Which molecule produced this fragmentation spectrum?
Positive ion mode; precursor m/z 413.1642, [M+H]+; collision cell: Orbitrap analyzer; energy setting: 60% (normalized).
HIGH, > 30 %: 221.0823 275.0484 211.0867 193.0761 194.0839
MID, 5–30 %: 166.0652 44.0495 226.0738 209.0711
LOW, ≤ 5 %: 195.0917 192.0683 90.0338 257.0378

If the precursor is [M+H]+, then M = 413.1642 - 1.0073 = 412.1569 Da.
Searched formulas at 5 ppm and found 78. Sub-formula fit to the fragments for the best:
C21H24N4O3S 0.0 ppm, 100%
C12H26FN8O3PS -0.2 ppm, 100%
C19H18F2N8O -0.6 ppm, 98%
C11H22F2N10O3S +1.0 ppm, 99%
Coverage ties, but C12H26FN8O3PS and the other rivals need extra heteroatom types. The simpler C21H24N4O3S is right (0.0 ppm; RDBE 12).
Top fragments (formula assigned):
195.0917 C13H11N2+, loss of C8H14N2O3S
193.0761 C13H9N2+, loss of C8H16N2O3S
44.0495 C2H6N+, loss of C19H19N3O3S
Pretty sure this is N-CYCLOPENTYL-2-(N-METHYL2-PHENYL-1H-1,3-BENZODIAZOLE-5-SULFONAMIDO)ACETAMIDE, C21H24N4O3S, SMILES CN(CC(=O)NC1CCCC1)S(=O)(=O)c1ccc2nc(-c3ccccc3)[nH]c2c1.
